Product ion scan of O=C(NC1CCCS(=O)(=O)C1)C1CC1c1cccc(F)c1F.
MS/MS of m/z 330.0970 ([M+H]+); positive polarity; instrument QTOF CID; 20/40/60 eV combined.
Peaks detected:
127.0358; 21 = C7H5F2+
133.0453; 38 = C9H6F+
143.0296; 9 = C10H4F+
150.0591; 5 = C5H12NO2S+
151.0355; 9 = C9H5F2+
153.0516; 29 = C9H7F2+
161.0402; 5 = C10H6FO+
163.0358; 46 = C10H5F2+
180.0385; 3 = C10H6F2O+
181.0467; 100 = C10H7F2O+
191.0419; 5
330.0967; 10 = C15H18F2NO3S+
